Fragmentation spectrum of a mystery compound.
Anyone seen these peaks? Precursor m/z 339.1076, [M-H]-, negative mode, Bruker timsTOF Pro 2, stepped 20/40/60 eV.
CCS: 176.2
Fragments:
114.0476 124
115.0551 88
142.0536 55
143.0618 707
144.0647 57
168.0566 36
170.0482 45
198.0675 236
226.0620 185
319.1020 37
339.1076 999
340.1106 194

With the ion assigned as [M-H]-, the free molecule has mass 339.1076 + 1.0073 = 340.1149.
Of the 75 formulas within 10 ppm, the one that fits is C15H15F3N4O2 (+0.5 ppm, RDBE 9).
Fragment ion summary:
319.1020 C15H13F2N4O2-, loss of hydrogen fluoride (FH)
226.0620 C12H8N3O2-, loss of C3H6F3N
198.0675 C11H8N3O-, loss of C4H6F3NO
170.0482 C10H6N2O-, loss of C5H8F3N2O
168.0566 C10H6N3-, loss of C5H8F3NO2
143.0618 C9H7N2-, loss of C6H7F3N2O2
142.0536 C9H6N2-, loss of C6H8F3N2O2
Fragment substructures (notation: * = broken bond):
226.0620 *C(=O)CNC(=O)c1c[nH]nc1-c1ccccc1
198.0675 *CNC(=O)c1c[nH]nc1-c1ccccc1
170.0482 *C(=O)c1c[nH]nc1-c1ccccc1
143.0618 *c1c[nH]nc1-c1ccccc1
The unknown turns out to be N-methyl-2-[(3-phenyl-1H-pyrazol-4-yl)formamido]-N-(2,2,2-trifluoroethyl)acetamide; its formula is C15H15F3N4O2 and its SMILES is CN(CC(F)(F)F)C(=O)CNC(=O)c1c[nH]nc1-c1ccccc1.
